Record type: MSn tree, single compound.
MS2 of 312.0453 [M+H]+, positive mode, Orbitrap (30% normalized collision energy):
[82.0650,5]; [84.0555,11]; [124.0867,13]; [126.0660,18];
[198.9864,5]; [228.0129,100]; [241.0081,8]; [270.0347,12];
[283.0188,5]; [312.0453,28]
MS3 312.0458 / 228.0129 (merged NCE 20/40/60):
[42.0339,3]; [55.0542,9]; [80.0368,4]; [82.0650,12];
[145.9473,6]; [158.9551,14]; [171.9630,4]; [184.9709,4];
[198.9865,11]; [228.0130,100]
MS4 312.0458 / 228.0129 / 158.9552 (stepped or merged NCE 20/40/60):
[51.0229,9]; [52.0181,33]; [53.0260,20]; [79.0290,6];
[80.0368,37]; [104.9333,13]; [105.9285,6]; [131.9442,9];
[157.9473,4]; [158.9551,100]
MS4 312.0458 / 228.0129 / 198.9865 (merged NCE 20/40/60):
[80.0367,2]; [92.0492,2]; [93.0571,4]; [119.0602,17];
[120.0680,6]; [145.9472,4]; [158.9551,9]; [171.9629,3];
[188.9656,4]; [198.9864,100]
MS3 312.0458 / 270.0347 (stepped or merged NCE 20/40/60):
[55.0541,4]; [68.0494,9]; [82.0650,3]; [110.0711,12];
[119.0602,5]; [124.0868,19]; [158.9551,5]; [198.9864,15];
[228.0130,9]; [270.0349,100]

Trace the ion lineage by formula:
C11H15BrN5O+, minus C3H4N2O gives C8H11BrN3+, minus C4H7N gives C4H4BrN2+
C11H15BrN5O+, minus C3H4N2O gives C8H11BrN3+, minus CH3N gives C7H8BrN2+
C11H15BrN5O+, minus C2H2O gives C9H13BrN5+
Molecular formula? C11H14BrN5O
Q: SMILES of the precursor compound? Cc1nc(CN2CC(Cn3cc(Br)cn3)C2)no1
